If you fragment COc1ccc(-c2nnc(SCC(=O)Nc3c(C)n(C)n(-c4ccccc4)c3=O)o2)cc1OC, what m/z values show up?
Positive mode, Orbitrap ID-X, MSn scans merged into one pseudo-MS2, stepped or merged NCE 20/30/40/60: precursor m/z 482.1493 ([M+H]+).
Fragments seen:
165.0545   100
482.1488   86 (C23H24N5O5S+)
258.0695   71 (C13H12N3OS+)
56.0494   63
276.0803   32 (C13H14N3O2S+)
66.0463   28
244.1081   27 (C13H14N3O2+)
83.0602   23 (C4H7N2+)
